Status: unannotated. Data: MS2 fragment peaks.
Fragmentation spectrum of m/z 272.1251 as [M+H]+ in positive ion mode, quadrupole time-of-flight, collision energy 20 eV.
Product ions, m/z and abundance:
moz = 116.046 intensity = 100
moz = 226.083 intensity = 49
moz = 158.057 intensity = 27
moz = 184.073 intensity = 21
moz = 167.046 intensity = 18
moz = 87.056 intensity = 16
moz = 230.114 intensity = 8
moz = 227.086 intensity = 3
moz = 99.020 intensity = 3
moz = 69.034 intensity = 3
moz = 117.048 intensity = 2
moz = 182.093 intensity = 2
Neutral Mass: 271.1168
Precursor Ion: C11H18N3O5+
Fragments: 230.114 C9H16N3O4+, 226.083 C9H12N3O4+, 184.073 C7H10N3O3+, 167.046 C7H7N2O3+, 158.057 C5H8N3O3+, 116.046 C3H6N3O2+, 87.056 C3H7N2O+
Neutral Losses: C2H6O (ethanol) to 226.083, C4H8O2 (C4H8O2) to 184.073
Formula: C11H17N3O5
Rdbe: 5
Groups: amide
Smiles: CCOC1COCC1NC(=O)Cn1nc(C)oc1=O
